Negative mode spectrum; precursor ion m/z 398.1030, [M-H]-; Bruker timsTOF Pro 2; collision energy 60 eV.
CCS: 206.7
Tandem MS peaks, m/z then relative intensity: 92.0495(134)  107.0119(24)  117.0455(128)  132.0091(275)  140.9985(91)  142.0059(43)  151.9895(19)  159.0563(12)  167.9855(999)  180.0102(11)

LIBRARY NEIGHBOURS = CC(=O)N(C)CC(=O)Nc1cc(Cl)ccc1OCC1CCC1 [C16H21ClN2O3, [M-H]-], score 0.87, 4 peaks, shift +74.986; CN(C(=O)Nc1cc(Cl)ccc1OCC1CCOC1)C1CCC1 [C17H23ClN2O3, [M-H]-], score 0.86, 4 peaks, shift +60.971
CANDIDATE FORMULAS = C24H17NO5 (-1.0 ppm), C19H18ClN5O3 (+1.2 ppm), C14H18ClF4N5O2 (+4.4 ppm), C11H19F2N7O5S (-8.4 ppm); 161 CHNOPSFCl formulas within 10 ppm
FORMULA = C19H18ClN5O3
FRAGMENTS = 167.9855 C7H3ClNO2-, 142.0059 C6H5ClNO-, 132.0091 C7H2NO2-, 92.0495 C6H6N-
GROUPS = amide, methoxy, benzene ring, aryl chloride
SMILES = c1ccccc1-n1ncc(C(=O)N(C)CC(=O)Nc2cc(Cl)ccc2OC)n1
